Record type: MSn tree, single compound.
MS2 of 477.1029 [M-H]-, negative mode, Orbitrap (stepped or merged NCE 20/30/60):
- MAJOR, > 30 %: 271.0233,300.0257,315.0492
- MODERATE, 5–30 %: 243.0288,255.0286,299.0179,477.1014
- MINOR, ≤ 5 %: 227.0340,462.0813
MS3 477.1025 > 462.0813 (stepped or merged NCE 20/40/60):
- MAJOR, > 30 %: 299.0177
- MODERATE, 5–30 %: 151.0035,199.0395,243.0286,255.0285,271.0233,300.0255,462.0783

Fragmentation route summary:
C22H21O12- -(CH3)-> C21H18O12-
- Which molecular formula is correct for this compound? C22H22O12
- Can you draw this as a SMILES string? COc1c(-c2ccc(O)c(OC3OC(CO)C(O)C(O)C3O)c2)oc2cc(O)cc(O)c2c1=O
